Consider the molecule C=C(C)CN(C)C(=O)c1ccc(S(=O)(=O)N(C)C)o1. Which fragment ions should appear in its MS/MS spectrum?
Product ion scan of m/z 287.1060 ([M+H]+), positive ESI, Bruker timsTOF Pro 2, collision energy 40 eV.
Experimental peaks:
82.0659:100[C5H8N+] 110.0606:53[C6H8NO+] 138.0555:21[C7H8NO2+] 202.0171:11[C7H8NO4S+] 95.0133:9[C5H3O2+] 92.0172:9[C2H6NOS+] 166.1234:3 151.0993:2[C9H13NO+]
CCS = 162.6
